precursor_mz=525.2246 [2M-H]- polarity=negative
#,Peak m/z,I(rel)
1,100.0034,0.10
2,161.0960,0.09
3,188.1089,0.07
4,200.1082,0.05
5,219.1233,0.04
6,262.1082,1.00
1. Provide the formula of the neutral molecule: C14H17NO4
2. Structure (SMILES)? O=C(O)CNC(=O)C1(c2ccccc2)CCOCC1
3. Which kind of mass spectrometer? Bruker timsTOF Pro 2
4. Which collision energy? 60 eV
5. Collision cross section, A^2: 225.1
